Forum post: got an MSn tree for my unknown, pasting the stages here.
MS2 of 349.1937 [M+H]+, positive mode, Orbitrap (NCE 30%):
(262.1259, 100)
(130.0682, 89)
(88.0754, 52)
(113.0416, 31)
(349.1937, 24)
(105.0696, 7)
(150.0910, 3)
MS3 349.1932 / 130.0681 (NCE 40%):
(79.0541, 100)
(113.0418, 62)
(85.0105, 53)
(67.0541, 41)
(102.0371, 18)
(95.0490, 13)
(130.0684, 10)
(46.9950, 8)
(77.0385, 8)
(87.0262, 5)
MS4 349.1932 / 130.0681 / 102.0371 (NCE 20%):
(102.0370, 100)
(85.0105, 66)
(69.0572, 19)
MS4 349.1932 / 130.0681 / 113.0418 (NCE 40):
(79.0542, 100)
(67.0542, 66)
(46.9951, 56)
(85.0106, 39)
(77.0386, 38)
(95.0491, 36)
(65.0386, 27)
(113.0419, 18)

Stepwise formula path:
C19H29N2O2S+, minus C13H17NO2 gives C6H12NS+, minus C2H4 gives C4H8NS+
C19H29N2O2S+, minus C13H17NO2 gives C6H12NS+, minus H3N gives C6H9S+
1. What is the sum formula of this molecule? C19H28N2O2S
2. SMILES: Cc1cccc(CC(=O)NCC2(N3CCOCC3)CCSCC2)c1
